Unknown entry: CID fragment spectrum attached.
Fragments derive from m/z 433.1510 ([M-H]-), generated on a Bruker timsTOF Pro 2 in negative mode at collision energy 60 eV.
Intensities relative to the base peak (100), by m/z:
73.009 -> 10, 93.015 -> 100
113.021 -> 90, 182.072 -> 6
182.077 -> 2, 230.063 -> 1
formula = C23H25ClF2N2O2
smiles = CCc1ccc(Cl)c(CC)c1NC(=O)C1CCN(C(=O)c2ccc(F)cc2F)CC1
